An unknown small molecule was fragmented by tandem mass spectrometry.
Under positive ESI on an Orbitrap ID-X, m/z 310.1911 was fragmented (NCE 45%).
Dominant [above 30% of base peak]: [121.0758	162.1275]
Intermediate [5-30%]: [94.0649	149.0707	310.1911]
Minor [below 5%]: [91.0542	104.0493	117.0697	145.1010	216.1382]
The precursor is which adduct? [M+H]+
Elemental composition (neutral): C19H23N3O
Structural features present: amide, benzene ring, pyrrolidine, imidazole
Candidate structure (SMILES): O=C(C1CCc2nc[nH]c2C1)N1CCC(Cc2ccccc2)C1
